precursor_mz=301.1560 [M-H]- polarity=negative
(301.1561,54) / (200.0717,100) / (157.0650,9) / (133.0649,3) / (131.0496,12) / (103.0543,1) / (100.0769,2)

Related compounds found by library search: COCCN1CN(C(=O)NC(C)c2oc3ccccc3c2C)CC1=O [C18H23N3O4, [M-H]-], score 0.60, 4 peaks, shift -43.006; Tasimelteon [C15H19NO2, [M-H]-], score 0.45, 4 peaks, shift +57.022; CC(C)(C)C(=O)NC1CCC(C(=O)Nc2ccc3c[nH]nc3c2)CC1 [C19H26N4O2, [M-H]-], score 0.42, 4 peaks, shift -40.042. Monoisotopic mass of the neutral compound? 302.1630. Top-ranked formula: C17H22N2O3. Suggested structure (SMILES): Cc1c(C(C)NC(=O)N2CCCC2CO)oc2ccccc12. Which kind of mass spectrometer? Bruker timsTOF Pro 2. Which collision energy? 20/40/60 eV combined. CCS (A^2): 177.0.
